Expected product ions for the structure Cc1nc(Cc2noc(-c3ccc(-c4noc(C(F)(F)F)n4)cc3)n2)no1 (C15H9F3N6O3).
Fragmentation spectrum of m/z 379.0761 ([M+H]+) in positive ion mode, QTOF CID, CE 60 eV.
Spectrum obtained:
+++ over 30% | 90.0346, 116.0374, 144.0323, 241.0249
++ 5 to 30% | 68.9955 [CF3+], 75.0235 [C6H3+], 108.0249, 127.0294 [C8H3N2+], 135.0357, 146.0245, 155.0357, 158.0214, 163.0312, 165.0263 [C8H3F2N2+], 193.0214
Ion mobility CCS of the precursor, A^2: 186.5
